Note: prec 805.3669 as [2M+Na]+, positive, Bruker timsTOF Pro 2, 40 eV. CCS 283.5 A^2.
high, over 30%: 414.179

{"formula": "C23H25N3O3", "precursor_ion": "C46H50N6NaO6+", "fragments": "414.179 C23H25N3NaO3+"}
